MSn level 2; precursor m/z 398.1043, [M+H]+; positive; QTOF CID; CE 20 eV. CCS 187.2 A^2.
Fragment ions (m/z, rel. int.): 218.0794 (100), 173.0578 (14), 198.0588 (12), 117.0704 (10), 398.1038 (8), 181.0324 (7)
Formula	C19H18F3NO3S
Smiles	O=C(Cc1cccc(CC(F)(F)F)c1)NC1CS(=O)(=O)Cc2ccccc21
Name	N-(2,2-dioxo-3,4-dihydro-1H-2lambda6-benzothiopyran-4-yl)-2-[3-(2,2,2-trifluoroethyl)phenyl]acetamide
